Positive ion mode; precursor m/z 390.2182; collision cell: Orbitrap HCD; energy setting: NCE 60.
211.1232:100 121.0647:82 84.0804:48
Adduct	[M+H]+
Neutral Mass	389.2103
Candidate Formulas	C19H30F3N3S (-0.8 ppm), C21H28FN3O3 (-1.4 ppm), C24H27N3O2 (+1.5 ppm), C16H31F4N3OS (-3.8 ppm), C18H29F2N3O4 (-4.3 ppm); 31 CHNOPSFCl formulas within 5 ppm
Formula	C24H27N3O2
Fragments	211.1232 C14H15N2+; 121.0647 C8H9O+; 84.0804 C5H10N+
Smiles	COc1ccc(CCC(=O)N(c2nccc3ccccc23)C2CCCNC2)cc1
Name	R-IMPP
